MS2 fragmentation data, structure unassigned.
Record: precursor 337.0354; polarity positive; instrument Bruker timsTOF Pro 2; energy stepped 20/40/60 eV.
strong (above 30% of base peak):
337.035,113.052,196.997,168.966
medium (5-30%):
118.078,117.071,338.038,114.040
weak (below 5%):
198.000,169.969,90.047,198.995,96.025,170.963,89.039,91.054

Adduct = [M+H]+
Fragments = 118.078 C9H10+; 113.052 C5H6FN2+
Formula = C15H14BrFN2O
Rdbe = 9
Smiles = CC(C)(C(=O)Nc1ccncc1F)c1cccc(Br)c1
Name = 2-(3-bromophenyl)-N-(3-fluoropyridin-4-yl)-2-methylpropanamide
